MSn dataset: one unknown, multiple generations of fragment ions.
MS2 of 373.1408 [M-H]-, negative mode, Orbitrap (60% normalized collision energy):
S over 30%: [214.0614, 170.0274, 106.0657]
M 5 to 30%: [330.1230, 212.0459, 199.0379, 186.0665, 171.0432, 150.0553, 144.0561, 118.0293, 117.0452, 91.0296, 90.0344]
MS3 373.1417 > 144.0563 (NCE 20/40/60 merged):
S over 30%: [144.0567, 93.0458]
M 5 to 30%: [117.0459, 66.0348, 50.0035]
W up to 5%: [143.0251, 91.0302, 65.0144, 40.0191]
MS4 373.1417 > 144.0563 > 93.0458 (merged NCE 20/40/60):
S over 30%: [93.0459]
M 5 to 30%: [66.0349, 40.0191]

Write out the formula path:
C20H17N6O2- -(C12H11N3O2)-> C8H6N3- -(C3HN)-> C5H5N2-
{"formula": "C20H18N6O2", "smiles": "COc1cccc(-c2cc(NC(=O)c3cccc(-n4cccn4)n3)n(C)n2)c1"}
